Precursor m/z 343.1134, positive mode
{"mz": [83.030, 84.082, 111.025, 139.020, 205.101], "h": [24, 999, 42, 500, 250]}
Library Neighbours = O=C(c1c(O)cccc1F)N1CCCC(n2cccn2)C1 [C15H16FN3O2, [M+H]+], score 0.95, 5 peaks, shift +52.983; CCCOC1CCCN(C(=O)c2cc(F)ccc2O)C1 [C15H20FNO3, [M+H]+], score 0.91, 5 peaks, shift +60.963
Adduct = [M+H]+
Candidate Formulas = C17H23ClO3S (+1.4 ppm), C15H19FN2O4S (+3.4 ppm), C11H19FN2O9 (-3.9 ppm), C15H22ClF3OS (+8.5 ppm), C10H22N4O5S2 (+8.7 ppm); 89 CHNOPSFCl formulas within 10 ppm
Formula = C15H19FN2O4S
Precursor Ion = C15H20FN2O4S+
Smiles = c1(F)ccc(O)c(C(=O)N2CCCC(N3CCCS3(=O)=O)C2)c1
Instrument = Bruker timsTOF Pro 2
Collision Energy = 40 eV
Ccs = 170.8
